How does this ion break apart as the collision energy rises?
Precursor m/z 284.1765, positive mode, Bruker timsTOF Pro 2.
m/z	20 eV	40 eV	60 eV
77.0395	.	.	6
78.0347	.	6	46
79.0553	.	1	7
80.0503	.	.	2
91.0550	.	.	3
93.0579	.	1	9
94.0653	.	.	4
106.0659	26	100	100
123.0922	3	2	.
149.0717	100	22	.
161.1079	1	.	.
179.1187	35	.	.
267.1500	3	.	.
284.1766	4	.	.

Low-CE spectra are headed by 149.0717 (C8H9N2O+); high-CE spectra are headed by 106.0659 (C7H8N+).
Q: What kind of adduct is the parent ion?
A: [M+H]+
Q: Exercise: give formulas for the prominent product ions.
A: 179.1187 C10H15N2O+; 149.0717 C8H9N2O+; 106.0659 C7H8N+; 78.0347 C5H4N+
Q: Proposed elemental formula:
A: C17H21N3O
Q: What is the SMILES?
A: c1ccc(CCNC(=O)C(C)C(N)c2ccccc2)nc1
